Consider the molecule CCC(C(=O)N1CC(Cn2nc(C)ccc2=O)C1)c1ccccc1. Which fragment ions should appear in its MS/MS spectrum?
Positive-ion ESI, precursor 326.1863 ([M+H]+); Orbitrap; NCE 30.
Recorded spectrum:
intense, 30-100% | 119.0853	163.0864	181.0971
moderate, 5-30% | 70.0649	91.0539	180.1131	216.1384	326.1865
